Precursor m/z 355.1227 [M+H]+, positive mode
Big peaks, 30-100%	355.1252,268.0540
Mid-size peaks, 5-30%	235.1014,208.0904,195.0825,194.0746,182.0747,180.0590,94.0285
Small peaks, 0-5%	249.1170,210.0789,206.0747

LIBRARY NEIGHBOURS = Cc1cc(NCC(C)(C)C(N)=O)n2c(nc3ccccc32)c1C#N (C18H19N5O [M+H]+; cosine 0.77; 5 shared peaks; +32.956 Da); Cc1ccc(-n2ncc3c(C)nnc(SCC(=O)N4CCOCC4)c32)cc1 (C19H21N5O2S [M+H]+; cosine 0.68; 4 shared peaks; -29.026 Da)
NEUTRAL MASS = 354.1150
FORMULA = C18H18N4O2S
FRAGMENTS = 268.0540 C14H10N3OS+
SMILES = Cc1cc(-c2nc3ncccc3o2)ccc1NC(=S)NC(=O)C(C)C
INSTRUMENT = Orbitrap ID-X
COLLISION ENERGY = merged NCE 20/45/60
